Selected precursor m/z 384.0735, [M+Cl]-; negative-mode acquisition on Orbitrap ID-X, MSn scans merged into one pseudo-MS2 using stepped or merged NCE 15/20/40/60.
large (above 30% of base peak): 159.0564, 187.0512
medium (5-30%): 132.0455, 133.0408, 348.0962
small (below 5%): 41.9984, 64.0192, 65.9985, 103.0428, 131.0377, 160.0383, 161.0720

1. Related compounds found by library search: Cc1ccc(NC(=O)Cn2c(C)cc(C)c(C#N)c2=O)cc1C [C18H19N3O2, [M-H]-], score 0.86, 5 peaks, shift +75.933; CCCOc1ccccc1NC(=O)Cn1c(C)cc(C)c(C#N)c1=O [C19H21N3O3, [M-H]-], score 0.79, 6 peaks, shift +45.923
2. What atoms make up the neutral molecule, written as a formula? C17H14F3N3O2
3. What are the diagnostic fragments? 41.9984 = cyanate
4. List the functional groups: amide, nitrile, benzene ring, pyridine, trifluoromethyl
5. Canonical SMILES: Cc1cc(C)n(CC(=O)Nc2ccccc2C(F)(F)F)c(=O)c1C#N
